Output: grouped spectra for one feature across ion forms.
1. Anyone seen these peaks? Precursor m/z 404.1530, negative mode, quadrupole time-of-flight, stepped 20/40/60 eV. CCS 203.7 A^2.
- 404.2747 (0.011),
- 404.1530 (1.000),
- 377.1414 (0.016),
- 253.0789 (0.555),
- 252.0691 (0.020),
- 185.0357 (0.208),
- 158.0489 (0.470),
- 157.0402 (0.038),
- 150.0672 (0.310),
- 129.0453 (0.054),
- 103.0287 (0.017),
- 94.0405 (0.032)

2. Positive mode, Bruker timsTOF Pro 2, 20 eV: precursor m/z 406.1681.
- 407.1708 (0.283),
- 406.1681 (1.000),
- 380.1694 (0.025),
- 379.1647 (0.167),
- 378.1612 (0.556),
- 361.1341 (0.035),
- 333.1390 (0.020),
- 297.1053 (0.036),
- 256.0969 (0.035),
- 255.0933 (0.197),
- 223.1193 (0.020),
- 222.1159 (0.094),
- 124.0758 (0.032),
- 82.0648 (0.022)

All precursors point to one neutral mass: 405.1603 from 404.1530 as [M-H]-, 405.1608 from 406.1681 as [M+H]+.
FORMULA	C22H20FN5O2
FRAGMENTS	from the [M-H]- precursor, 253.0789 C15H10FN2O-; 185.0357 C10H5N2O2-; 157.0402 C9H5N2O-; 150.0672 C7H8N3O-; 129.0453 C8H5N2-
SMILES	O=C(CCCCc1c[nH]nn1)Nc1ccc(Oc2ccc(F)cc2)c2ccncc12
